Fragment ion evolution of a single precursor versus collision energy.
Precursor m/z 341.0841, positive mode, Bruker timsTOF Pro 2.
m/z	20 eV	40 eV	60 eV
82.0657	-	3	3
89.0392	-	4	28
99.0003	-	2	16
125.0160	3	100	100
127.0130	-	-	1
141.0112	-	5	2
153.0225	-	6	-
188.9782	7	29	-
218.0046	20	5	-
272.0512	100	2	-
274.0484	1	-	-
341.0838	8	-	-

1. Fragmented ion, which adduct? [M+H]+
2. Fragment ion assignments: 272.0512 C12H15ClNO2S+, 218.0046 C8H9ClNO2S+, 188.9782 C7H6ClO2S+, 89.0392 C7H5+
3. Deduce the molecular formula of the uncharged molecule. C14H17ClN4O2S
4. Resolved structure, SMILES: Cc1cccc(Cl)c1S(=O)(=O)N1CCCC(n2ccnn2)C1
